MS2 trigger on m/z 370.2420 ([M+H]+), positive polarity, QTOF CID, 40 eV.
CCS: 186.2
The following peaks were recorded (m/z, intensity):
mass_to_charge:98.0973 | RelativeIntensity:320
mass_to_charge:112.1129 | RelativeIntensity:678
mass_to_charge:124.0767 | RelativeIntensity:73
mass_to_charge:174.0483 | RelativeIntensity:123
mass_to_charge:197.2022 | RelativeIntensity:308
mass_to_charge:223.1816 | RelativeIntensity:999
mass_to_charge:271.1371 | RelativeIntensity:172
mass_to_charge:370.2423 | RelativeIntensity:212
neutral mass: 369.2340
precursor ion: C18H30F2N5O+
formula: C18H29F2N5O
rdbe: 6
groups: tertiary amine, urea, piperidine, pyrazole
smiles: CC1CCN(CC2CCCN(C(=O)Nc3cnn(CC(F)F)c3)C2)CC1
